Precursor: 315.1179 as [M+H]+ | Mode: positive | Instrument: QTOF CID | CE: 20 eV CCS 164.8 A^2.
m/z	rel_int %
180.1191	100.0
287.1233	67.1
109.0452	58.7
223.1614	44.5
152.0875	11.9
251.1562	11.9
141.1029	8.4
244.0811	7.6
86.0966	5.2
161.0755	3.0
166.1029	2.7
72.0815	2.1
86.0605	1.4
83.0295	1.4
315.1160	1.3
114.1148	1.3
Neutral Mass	314.1100
Formula	C14H19FN2O3S
Rdbe	6
Groups	lactam; sulfonamide; benzene ring; aryl fluoride
Smiles	CCC1C(=O)NCCCN1S(=O)(=O)Cc1cccc(F)c1
